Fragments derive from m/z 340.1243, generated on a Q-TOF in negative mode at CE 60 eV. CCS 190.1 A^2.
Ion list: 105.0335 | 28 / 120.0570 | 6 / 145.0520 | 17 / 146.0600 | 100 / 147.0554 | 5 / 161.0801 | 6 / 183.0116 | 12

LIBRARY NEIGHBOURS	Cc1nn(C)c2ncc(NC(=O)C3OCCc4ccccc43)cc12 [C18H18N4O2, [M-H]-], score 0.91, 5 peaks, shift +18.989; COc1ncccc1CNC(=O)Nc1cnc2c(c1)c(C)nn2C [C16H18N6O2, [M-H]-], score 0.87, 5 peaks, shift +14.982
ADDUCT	[M-H]-
CANDIDATE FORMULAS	C17H19N5OS (+1.6 ppm), C13H24FNO6S (+2.2 ppm), C18H20N3O2P (+6.6 ppm), C15H29Cl2NOS (-9.1 ppm); 54 CHNOPSFCl formulas within 10 ppm
FORMULA	C17H19N5OS
GROUPS	amide; tertiary amine; pyridine; thiophene; pyrazole
SMILES	Cc1nn(C)c2ncc(NC(=O)CN3CCc4sccc4C3)cc12
